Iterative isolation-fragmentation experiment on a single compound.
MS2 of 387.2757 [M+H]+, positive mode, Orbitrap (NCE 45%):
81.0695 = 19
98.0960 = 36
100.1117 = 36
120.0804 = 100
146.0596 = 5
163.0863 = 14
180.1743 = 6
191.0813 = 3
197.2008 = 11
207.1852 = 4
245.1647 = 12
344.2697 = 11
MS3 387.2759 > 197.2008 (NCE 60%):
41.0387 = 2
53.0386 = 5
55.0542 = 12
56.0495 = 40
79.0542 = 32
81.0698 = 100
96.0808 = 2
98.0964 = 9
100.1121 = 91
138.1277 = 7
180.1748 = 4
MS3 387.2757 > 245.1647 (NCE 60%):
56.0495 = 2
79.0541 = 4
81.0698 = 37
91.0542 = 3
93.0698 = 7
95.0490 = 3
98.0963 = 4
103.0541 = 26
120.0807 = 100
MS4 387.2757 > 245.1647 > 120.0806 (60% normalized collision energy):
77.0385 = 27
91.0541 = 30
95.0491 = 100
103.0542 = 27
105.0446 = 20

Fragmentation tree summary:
C22H35N4O2+ -(C10H10N2O2)-> C12H25N2+
C22H35N4O2+ -(C7H14N2O)-> C15H21N2O+ -(C7H11NO)-> C8H10N+
What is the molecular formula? C22H34N4O2. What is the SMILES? c1ccc(CC(NC(N)=O)C(=O)NC2CCC(N3CCC(C)CC3)CC2)cc1.
